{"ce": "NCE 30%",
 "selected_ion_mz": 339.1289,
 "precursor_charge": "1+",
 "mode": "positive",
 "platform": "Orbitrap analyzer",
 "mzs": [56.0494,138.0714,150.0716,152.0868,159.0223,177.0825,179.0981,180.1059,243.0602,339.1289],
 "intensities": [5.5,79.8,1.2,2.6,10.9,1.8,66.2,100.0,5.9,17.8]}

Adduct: [M+H]+
Neutral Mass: 338.1213
Formula: C15H19FN4O2S
Smiles: C1CN(S(=O)(=O)c2cn(C)nc2C)CCN1c1ccccc1F
